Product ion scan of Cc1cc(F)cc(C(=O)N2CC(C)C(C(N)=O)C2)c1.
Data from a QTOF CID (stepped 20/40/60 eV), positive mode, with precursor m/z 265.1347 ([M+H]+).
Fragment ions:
S, >30%:
109.0455,137.0407
M, 5-30%:
83.0297,248.1087,265.1353
CCS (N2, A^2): 160.0
